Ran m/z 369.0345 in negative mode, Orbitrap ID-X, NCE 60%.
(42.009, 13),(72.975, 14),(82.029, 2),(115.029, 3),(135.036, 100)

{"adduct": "[M+Cl]-", "formula": "C13H11FN6O2S", "smiles": "N(C(=O)CSc1nnnn1-c1ccccc1F)c1cc(C)on1"}
